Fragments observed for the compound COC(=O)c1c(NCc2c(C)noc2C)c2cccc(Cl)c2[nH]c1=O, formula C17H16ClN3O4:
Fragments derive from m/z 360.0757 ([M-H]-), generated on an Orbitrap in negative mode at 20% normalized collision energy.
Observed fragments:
moz = 328.0488 | h = 1.00
moz = 360.0748 | h = 0.23
moz = 251.0221 | h = 0.18
moz = 218.9959 | h = 0.15
moz = 287.0221 | h = 0.10
moz = 300.0538 | h = 0.06
moz = 259.0273 | h = 0.04
